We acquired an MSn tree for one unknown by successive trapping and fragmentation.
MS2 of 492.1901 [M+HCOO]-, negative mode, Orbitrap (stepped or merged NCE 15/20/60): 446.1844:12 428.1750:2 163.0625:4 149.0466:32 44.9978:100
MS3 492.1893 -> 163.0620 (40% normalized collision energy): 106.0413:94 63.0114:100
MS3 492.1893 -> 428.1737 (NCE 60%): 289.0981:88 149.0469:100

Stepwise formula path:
C25H26N5O6- -(C18H19NO5)-> C7H7N4O-
C25H26N5O6- -(CH4O3)-> C24H22N5O3-
- Molecular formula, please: C24H25N5O4
- What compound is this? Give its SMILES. O=C(Cn1cnc2c(cnn2C)c1=O)N(Cc1ccccc1)CC(O)c1cccc(OC)c1
